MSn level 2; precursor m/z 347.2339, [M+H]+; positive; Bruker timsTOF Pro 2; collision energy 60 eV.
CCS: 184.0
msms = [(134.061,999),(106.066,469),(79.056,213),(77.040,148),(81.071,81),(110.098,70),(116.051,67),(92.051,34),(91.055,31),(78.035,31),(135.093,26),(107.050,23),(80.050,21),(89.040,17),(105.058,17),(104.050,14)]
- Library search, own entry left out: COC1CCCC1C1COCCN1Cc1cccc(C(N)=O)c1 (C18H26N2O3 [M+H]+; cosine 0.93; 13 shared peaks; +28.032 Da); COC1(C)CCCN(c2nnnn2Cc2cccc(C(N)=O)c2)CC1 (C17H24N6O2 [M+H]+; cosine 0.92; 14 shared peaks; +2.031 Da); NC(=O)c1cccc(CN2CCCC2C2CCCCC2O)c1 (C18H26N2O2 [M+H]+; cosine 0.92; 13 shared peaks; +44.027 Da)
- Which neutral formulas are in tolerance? C20H30N2O3 (+2.8 ppm), C15H30F4N2O2 (+6.6 ppm), C20H33ClF2 (+7.9 ppm); 20 CHNOPSFCl formulas within 10 ppm
- Which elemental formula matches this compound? C20H30N2O3
- Mass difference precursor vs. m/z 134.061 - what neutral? C12H23NO2
- Are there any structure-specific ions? 91.055 = benzyl/tropylium; 77.040 = phenyl
- Deduced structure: N(Cc1cccc(C(N)=O)c1)(CC1(O)CCCC1)CC1(O)CCCC1
- What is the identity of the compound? 3-({bis[(1-hydroxycyclopentyl)methyl]amino}methyl)benzamide
